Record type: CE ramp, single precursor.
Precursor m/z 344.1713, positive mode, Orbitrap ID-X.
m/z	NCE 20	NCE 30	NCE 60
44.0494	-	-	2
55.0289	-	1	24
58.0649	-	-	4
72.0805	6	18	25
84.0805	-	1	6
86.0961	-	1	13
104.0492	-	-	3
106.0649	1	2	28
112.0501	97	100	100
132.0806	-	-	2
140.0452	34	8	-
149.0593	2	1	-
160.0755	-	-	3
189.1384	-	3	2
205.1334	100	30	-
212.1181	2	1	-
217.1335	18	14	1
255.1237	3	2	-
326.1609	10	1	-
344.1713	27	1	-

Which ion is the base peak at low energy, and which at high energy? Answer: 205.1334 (C12H17N2O+) and 112.0501 (C4H6N3O+), respectively.
Q: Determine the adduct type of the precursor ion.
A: [M+H]+
Q: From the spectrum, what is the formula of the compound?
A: C17H21N5O3
Q: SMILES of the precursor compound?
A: CCN(C(=O)Cn1ncn(C)c1=O)C1CCN(c2ccccc2)C1=O
